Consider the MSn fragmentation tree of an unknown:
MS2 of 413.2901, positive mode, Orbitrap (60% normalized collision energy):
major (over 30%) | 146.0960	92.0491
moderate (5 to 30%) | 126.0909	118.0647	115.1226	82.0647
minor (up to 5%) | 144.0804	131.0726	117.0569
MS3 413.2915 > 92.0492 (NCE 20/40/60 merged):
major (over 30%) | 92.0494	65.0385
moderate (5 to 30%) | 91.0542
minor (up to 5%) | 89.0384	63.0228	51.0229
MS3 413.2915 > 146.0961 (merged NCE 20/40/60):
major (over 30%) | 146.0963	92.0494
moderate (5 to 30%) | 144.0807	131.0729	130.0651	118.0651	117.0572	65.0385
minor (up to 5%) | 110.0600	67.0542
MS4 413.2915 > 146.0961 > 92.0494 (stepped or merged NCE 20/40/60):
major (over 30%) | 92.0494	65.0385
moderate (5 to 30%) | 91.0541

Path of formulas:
C24H37N4O2+ -(C18H31N3O2)-> C6H6N+
C24H37N4O2+ -(C14H25N3O2)-> C10H12N+ -(C4H6)-> C6H6N+
What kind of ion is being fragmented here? [M+H]+. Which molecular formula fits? C24H36N4O2. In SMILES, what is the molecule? CCN1CCN(C(=O)CC2CCN(C(=O)C3(c4cccnc4)CCCC3)CC2)CC1.
